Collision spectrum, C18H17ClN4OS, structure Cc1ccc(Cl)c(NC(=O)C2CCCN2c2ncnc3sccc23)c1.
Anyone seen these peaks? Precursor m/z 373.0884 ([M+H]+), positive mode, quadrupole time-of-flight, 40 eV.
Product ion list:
# > 30 %
150.026 177.036 204.059 [C10H10N3S+] 205.067 373.089 [C18H18ClN4OS+]
# 5–30 %
136.010 [C6H4N2S+] 164.029 175.033 [C9H7N2S+] 176.029 178.044 [C8H8N3S+] 222.070 240.139
# ≤ 5 %
137.017 [C6H5N2S+] 152.028 [C6H6N3S+] 163.033 [C8H7N2S+] 194.073 [C11H13ClN+] 232.054 [C11H10N3OS+] 276.036 304.031
CCS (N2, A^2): 189.0
